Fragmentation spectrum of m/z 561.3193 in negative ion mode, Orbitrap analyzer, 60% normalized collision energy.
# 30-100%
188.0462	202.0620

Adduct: [M-H]-
Candidate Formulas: C31H42N6O4 (-0.3 ppm), C34H46F4S (+1.7 ppm), C21H49ClFN8O4P (-3.8 ppm), C25H44F2N6O6 (-4.4 ppm); 122 CHNOPSFCl formulas within 5 ppm
Formula: C31H42N6O4
Smiles: COc1cc2c(N3CCN(C(=O)Nc4ccc(OC(C)C)cc4)CC3)ncnc2cc1OCCCN1CCCCC1
Name: Tandutinib
